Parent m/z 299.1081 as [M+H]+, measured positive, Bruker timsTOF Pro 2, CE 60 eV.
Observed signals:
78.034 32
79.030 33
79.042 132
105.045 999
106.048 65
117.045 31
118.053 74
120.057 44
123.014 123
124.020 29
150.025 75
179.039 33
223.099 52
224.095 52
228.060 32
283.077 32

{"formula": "C14H14N6S", "smiles": "CC(C)c1nccc(Sc2nnc(-c3ccncc3)[nH]2)n1"}
